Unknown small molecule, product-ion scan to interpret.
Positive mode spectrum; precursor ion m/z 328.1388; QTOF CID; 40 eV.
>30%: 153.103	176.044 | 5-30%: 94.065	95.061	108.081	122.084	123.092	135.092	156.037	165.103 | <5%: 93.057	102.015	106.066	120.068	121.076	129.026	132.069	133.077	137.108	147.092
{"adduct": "[M+H]+", "formula": "C14H16F3N5O", "rdbe": "8", "smiles": "Cn1cc(C2OCCC2CNc2nccc(C(F)(F)F)n2)cn1"}
